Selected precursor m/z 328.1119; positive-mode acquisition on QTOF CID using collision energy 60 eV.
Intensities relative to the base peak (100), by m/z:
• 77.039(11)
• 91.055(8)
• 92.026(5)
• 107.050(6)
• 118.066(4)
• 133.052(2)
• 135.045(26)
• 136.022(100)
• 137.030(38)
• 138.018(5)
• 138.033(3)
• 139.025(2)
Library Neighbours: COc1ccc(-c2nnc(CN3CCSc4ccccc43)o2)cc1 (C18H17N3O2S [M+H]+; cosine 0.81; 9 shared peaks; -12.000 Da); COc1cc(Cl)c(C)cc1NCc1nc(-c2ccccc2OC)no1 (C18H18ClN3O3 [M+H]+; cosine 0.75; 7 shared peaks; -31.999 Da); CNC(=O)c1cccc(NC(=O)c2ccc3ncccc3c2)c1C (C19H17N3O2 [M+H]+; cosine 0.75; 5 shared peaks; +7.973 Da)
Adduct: [M+H]+
Candidate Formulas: C17H17N3O2S (+1.5 ppm), C12H17F4N3OS (+5.4 ppm), C9H22ClN7S2 (-6.2 ppm), C10H19F5NO3P (+7.2 ppm), C8H16F2N7O3P (+7.9 ppm); 56 CHNOPSFCl formulas within 10 ppm
Formula: C17H17N3O2S
Fragments: 137.030 C7H7NS+, 136.022 C7H6NS+, 107.050 C7H7O+, 91.055 C7H7+, 77.039 C6H5+
Diagnostic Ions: 77.039 = phenyl
Rdbe: 11
Smiles: COc1ccc(-c2nnc(CNc3ccccc3SC)o2)cc1
